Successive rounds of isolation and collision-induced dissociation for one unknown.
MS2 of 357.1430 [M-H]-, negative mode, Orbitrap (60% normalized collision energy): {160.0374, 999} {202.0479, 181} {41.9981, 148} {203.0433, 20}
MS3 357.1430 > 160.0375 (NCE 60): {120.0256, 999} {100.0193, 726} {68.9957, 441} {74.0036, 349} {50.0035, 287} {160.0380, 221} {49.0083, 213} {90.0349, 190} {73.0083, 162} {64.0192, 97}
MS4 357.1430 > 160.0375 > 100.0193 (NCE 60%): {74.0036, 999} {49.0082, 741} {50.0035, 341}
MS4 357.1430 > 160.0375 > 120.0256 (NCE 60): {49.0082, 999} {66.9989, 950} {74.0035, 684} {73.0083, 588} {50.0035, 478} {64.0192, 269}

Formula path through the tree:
C17H20F3N2O3- -(C10H15NO3)-> C7H5F3N- -(F3H3)-> C7H2N-
C17H20F3N2O3- -(C10H15NO3)-> C7H5F3N- -(F2H2)-> C7H3FN-
Formula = C17H21F3N2O3
Smiles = CC(=O)Nc1cc(C(=O)NC2CCC(CO)CC2)cc(C(F)(F)F)c1
